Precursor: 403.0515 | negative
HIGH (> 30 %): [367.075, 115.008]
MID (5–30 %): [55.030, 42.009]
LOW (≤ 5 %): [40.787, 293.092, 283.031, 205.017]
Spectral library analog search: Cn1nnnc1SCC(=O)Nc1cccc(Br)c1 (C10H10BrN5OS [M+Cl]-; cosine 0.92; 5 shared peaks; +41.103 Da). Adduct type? [M+Cl]-. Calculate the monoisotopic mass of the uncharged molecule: 368.0822. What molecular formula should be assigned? C14H17ClN6O2S. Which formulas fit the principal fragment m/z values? 367.075 C14H16ClN6O2S-; 115.008 C2H3N4S-. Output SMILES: Cn1nnnc1SCC(=O)Nc1cc(Cl)ccc1N1CCOCC1. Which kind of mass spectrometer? Orbitrap ID-X. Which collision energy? NCE 15/20/60 merged.
